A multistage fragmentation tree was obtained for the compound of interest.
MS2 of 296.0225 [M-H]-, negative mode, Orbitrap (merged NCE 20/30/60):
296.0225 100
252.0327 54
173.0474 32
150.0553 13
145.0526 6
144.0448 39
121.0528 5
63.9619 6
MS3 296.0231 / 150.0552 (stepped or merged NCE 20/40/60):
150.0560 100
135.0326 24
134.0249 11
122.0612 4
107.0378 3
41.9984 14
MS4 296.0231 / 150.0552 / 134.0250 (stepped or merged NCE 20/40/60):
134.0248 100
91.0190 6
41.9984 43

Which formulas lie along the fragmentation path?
C12H10NO6S-, minus C4H2O4S gives C8H8NO2-, minus CH4 gives C7H4NO2-
- Formula: C12H11NO6S
- Canonical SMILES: COc1ccc(C(=O)O)c(NS(=O)(=O)c2ccoc2)c1
- Substance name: 2-(furan-3-sulfonamido)-4-methoxybenzoic acid
